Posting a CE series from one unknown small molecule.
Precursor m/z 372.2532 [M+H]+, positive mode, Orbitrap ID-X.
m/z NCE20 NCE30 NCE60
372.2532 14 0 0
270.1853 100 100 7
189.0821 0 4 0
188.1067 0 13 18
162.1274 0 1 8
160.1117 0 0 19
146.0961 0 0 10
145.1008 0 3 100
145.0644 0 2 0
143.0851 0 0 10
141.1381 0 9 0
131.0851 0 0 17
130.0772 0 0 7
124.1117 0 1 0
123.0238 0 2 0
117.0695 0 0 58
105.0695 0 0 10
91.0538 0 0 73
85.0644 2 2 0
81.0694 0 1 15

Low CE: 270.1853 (C18H24NO+) most intense. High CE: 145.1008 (C11H13+) most intense.
Annotate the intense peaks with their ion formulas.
270.1853 C18H24NO+; 188.1067 C12H14NO+; 160.1117 C11H14N+; 145.1008 C11H13+; 143.0851 C11H11+; 131.0851 C10H11+; 117.0695 C9H9+; 105.0695 C8H9+
Proposed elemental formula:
C23H33NO3
Write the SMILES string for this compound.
O=C(C1CCC(OCC2CCCO2)CC1)N1CCC(c2ccccc2)CC1
